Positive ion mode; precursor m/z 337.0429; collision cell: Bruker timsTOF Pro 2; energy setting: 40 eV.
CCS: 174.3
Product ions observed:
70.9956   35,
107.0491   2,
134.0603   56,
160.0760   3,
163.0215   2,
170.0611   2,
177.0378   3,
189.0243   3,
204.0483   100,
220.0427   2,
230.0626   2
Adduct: [M+H]+
Formula: C13H12N4O3S2
Smiles: COc1cccc(-c2nc(CS(=O)(=O)c3nnc[nH]3)cs2)c1
